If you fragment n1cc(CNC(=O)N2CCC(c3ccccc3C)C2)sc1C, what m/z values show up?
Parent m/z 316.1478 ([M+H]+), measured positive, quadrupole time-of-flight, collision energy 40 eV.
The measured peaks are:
strong (>30%): 155.0278 [C6H7N2OS+]
medium (5-30%): 145.1015 [C11H13+] 112.0221 [C5H6NS+] 113.0296 [C5H7NS+] 119.0496
weak (<5%): 100.0223 [C4H6NS+] 105.0704 [C8H9+] 130.0780 [C10H10+] 117.0706 [C9H9+]
